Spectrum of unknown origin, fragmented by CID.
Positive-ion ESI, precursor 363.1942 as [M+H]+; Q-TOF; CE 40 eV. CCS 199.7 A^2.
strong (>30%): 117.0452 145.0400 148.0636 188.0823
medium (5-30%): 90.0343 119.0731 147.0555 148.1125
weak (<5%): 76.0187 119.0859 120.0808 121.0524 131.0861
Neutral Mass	362.1855
Precursor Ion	C20H23N6O+
Fragments	188.0823 C10H10N3O+, 148.1125 C10H14N+, 147.0555 C8H7N2O+, 145.0400 C8H5N2O+, 131.0861 C10H11+, 119.0731 C8H9N+, 117.0452 C7H5N2+, 90.0343 C6H4N+
Formula	C20H22N6O
Rdbe	13
Groups	amide, secondary amine, benzene ring, pyridine, piperazine
Smiles	CCc1ccc(C2CNCCN2C(=O)c2cncc(-n3ccnn3)c2)cc1
